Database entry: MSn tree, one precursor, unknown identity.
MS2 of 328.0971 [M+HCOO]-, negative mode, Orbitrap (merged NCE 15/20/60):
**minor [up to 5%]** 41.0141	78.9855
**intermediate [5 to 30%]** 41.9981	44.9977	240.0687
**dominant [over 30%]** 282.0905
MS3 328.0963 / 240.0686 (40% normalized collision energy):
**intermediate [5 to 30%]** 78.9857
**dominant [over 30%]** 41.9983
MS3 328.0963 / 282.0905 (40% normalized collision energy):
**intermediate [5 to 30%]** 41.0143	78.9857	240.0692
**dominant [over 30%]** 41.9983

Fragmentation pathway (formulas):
C13H18N3O5S-, minus CH2O2 gives C12H16N3O3S-
{"formula": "C12H17N3O3S", "class": "Prenol lipids / Monoterpenoids", "smiles": "CC(C)c1ccc(C(=O)N=C(N)N)cc1S(C)(=O)=O"}
